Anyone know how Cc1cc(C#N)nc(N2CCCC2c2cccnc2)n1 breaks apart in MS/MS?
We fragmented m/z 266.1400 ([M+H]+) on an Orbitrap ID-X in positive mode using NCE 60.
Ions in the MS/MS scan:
strong (>30%): 80.0494 [C5H6N+] 117.0574 [C8H7N+] 187.0982 [C10H11N4+]
medium (5-30%): 93.0573 [C6H7N+] 106.0651 [C7H8N+] 115.0543 [C9H7+] 118.0651 [C8H8N+] 130.0652 [C9H8N+] 132.0809 [C9H10N+] 147.0667 [C7H7N4+] 172.0746 [C9H8N4+]
